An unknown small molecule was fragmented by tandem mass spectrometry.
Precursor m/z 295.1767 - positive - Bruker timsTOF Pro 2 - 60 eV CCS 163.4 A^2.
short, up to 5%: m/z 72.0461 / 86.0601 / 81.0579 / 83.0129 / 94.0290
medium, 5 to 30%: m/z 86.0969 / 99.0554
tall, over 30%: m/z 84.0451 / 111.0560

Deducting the [M+H]+ adduct from the precursor gives 295.1767 - 1.0073 = 294.1694 Da.
Neutral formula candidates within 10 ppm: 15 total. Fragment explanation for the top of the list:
C14H22N4O3 +0.8 ppm, 100%
C8H23N8O2P +4.3 ppm, 99%
C10H18N10O +9.9 ppm, 100%
The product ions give C14H22N4O3 and C10H18N10O the same support; formula: C14H22N4O3 (+0.8 ppm, RDBE 6).
Subformula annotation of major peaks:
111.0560 C5H7N2O+, loss of C9H16N2O2
99.0554 C4H7N2O+, loss of C10H16N2O2
86.0969 C5H12N+, loss of C9H11N3O3
84.0451 C4H6NO+, loss of C10H17N3O2
72.0461 C3H6NO+, loss of C11H17N3O2
Candidate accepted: Cc1noc(CCNC(=O)C2CC(=O)N(CC(C)C)C2)n1, C14H22N4O3.
